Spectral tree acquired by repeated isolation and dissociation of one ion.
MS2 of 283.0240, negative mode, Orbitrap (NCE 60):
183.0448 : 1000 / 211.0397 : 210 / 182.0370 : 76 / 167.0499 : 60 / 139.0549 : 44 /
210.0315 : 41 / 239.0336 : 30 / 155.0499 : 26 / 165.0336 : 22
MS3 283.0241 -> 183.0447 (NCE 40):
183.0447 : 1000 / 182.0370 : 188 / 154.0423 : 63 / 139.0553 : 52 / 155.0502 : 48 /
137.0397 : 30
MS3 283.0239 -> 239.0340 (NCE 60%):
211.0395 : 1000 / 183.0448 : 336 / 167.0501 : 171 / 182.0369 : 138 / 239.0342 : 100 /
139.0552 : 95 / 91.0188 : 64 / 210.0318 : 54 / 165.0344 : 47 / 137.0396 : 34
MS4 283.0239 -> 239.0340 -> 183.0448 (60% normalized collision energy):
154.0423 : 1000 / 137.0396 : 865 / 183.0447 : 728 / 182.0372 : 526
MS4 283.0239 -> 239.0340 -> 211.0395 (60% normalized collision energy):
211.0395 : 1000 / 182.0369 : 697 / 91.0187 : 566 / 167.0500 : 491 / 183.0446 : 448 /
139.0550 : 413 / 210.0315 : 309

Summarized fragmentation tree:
C15H7O6- -(C3O4)-> C12H7O2-
C15H7O6- -(CO2)-> C14H7O4- -(C2O2)-> C12H7O2-
C15H7O6- -(CO2)-> C14H7O4- -(CO)-> C13H7O3-
{"adduct": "[M-H]-", "formula": "C15H8O6", "np_class": "Polyketides > Polycyclic aromatic polyketides", "smiles": "c1(C(=O)O)cc(O)c2c(c1)C(=O)c1cccc(O)c1C2=O", "name": "Rhein"}
